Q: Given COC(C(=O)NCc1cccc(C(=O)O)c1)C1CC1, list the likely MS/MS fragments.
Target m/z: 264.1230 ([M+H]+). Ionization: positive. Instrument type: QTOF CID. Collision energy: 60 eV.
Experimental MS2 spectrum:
m=77.0389 h=100, m=79.0540 h=15, m=89.0380 h=30, m=107.0484 h=51, m=115.0550 h=10, m=118.0604 h=8, m=135.0464 h=42
Ion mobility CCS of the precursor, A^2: 161.2
